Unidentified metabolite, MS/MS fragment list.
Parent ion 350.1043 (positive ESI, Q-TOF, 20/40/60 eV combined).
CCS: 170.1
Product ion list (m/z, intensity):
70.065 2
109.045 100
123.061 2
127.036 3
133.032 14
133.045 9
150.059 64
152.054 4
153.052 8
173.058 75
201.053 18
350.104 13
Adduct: [M+H]+
Fragments: 201.053 C10H8F3O+; 173.058 C9H8F3+; 150.059 C5H12NO2S+
Formula: C15H18F3NO3S
Rdbe: 6
Smiles: FC(F)(F)C(CC(=O)NC1(C)CCS(=O)(=O)C1)c1ccccc1
Name: 4,4,4-trifluoro-N-(3-methyl-1,1-dioxo-1lambda6-thiolan-3-yl)-3-phenylbutanamide
